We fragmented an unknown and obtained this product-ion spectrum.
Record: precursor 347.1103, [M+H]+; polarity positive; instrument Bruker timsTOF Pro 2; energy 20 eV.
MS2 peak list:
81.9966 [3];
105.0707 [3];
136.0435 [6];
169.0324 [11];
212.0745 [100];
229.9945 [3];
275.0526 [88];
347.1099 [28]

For [M+H]+ the neutral molecule weighs 347.1103 - 1.0073 = 346.1030.
Accurate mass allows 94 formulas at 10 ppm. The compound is C14H22N2O4S2 (+2.7 ppm, 5 rings plus double bonds).
Key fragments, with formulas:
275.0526 C10H15N2O3S2+, loss of C4H8O
229.9945 C8H8NO3S2+, loss of C6H15NO
212.0745 C10H14NO2S+, loss of C4H9NO2S
169.0324 C8H9O2S+, loss of C6H14N2O2S
136.0435 C4H10NO2S+, loss of C10H13NO2S
The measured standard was 3-[1-(cyclopropylmethanesulfonamido)ethyl]-N,N-dimethylbenzene-1-sulfonamide (C14H22N2O4S2), SMILES CC(NS(=O)(=O)CC1CC1)c1cccc(S(=O)(=O)N(C)C)c1.
Note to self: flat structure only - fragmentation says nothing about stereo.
